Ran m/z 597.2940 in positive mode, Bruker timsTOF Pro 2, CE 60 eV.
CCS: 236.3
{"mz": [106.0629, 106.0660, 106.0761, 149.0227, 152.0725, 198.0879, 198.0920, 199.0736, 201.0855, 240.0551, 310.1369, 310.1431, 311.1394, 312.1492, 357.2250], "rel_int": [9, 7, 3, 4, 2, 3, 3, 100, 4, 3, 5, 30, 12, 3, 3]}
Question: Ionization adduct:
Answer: [2M+Na]+
Question: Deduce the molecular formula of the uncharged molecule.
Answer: C17H21NO3
Question: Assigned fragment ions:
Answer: 198.0920 C13H12NO+, 106.0660 C7H8N+, 106.0629 C5H9NNa+
Question: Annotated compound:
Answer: 1-[2-(3-cyclopropylphenyl)acetamido]cyclopentane-1-carboxylic acid
Question: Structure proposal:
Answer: O=C(Cc1cccc(C2CC2)c1)NC1(C(=O)O)CCCC1
